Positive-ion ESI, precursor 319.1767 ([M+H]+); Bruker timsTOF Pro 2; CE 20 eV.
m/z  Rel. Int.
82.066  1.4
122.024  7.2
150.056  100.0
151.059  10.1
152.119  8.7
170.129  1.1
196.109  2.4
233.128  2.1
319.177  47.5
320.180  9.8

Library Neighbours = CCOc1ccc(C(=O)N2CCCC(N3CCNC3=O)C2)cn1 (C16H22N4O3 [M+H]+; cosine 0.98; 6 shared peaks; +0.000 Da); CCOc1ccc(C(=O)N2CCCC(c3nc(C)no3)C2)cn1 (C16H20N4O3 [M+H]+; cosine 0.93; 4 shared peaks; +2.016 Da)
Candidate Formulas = C16H22N4O3 (+0.7 ppm), C14H24F2N4S (+1.4 ppm), C11H22F4N4O2 (+4.8 ppm), C10H24F2N4O5 (-6.5 ppm), C16H27FO3S (+9.2 ppm); 24 CHNOPSFCl formulas within 10 ppm
Formula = C16H22N4O3
Fragments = 152.119 C8H14N3+, 150.056 C8H8NO2+, 122.024 C6H4NO2+
Smiles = CCOc1ccc(C(=O)N2CCC(N3CCNC3=O)CC2)cn1
